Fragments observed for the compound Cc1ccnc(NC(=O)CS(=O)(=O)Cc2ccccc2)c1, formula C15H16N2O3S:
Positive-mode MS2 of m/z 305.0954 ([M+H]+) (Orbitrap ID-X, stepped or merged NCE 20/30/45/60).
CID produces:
Mass: 305.095; 277.064; 241.134; 229.061; 223.123; 199.123; 197.038; 194.027; 189.030; 179.003; 150.079; 149.071; 139.032; 135.055; 110.060; 109.076; 108.068; 91.054; 81.057; 65.038
intensity: 71; 10; 12; 3; 5; 8; 3; 10; 3; 3; 19; 4; 3; 2; 4; 24; 44; 100; 3; 3
label: C15H17N2O3S+; -; -; -; -; -; C8H9N2O2S+; C9H8NO2S+; -; -; C8H10N2O+; C8H9N2O+; -; C7H7N2O+; -; C6H9N2+; C6H8N2+; C7H7+; -; -
